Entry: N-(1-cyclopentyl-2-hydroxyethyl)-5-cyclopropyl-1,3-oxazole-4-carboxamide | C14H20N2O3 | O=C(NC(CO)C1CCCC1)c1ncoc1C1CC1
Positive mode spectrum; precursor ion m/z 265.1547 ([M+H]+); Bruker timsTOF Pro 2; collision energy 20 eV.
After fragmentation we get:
136.0398:100, 265.1557:65, 153.0666:54, 247.1447:19, 95.0860:17,
112.1127:13, 108.0446:6, 135.0558:4, 165.0662:3
CCS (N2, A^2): 163.2
